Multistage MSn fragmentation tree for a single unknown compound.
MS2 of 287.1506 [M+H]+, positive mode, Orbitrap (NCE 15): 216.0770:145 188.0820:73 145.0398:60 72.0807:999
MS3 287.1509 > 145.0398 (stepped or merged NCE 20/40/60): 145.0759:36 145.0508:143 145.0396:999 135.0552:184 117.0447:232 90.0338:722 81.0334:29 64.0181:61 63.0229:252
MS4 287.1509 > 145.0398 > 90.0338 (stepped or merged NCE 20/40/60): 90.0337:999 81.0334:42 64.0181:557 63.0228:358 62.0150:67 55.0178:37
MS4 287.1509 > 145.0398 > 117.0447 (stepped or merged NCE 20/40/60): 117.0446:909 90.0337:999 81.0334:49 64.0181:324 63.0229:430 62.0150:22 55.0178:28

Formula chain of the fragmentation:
C15H19N4O2+ -(C7H14N2O)-> C8H5N2O+ -(C2HNO)-> C6H4N+
C15H19N4O2+ -(C7H14N2O)-> C8H5N2O+ -(CO)-> C7H5N2+
1. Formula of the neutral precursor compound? C15H18N4O2
2. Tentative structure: CC(NC(=O)c1ccc2cn[nH]c2c1)C(=O)N1CCCC1
